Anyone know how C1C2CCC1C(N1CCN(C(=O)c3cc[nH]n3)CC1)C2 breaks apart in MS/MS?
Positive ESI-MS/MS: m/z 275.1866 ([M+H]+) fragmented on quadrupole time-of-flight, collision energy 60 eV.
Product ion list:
{67.0545, 34} C5H7+, {77.0390, 9} C6H5+, {87.0919, 9} C4H11N2+, {93.0698, 17} C7H9+,
{94.0402, 24} C4H4N3+, {95.0242, 100} C4H3N2O+, {95.0856, 52} C7H11+, {138.0663, 9} C6H8N3O+
